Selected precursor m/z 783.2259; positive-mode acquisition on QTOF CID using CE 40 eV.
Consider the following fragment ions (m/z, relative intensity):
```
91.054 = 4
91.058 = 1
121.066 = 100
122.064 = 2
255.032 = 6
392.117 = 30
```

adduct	[2M+H]+
neutral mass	391.1090
formula	C19H21NO6S
fragments	392.117 C19H22NO6S+, 255.032 C11H11O5S+, 121.066 C8H9O+, 91.054 C7H7+
groups	amide; sulfone; methoxy; benzene ring
smiles	COc1ccccc1CNC(=O)CCS(=O)(=O)c1ccc2c(c1)OCCO2
